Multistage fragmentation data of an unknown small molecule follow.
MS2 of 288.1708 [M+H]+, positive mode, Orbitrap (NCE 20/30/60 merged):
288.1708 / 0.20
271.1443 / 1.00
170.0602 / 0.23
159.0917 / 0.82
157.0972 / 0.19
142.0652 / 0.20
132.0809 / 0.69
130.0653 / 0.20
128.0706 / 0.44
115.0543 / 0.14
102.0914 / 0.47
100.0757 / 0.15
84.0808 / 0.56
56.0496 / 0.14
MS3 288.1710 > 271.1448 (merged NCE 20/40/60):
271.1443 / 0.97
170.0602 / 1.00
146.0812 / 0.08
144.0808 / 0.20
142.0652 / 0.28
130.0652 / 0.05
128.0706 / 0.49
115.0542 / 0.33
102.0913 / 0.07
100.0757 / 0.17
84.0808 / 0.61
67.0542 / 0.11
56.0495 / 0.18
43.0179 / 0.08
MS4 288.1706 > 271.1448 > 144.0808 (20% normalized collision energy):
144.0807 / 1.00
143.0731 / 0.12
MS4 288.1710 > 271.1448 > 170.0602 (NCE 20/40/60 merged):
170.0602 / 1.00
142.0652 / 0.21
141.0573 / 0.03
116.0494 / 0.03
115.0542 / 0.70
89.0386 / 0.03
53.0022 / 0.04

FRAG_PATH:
C16H22N3O2+ -(H3N)-> C16H19N2O2+ -(C6H9NO2)-> C10H10N+
C16H22N3O2+ -(H3N)-> C16H19N2O2+ -(C5H11NO)-> C11H8NO+
{"formula": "C16H21N3O2", "smiles": "NC(Cc1c[nH]c2ccccc12)C(=O)N1CCCC(O)C1"}
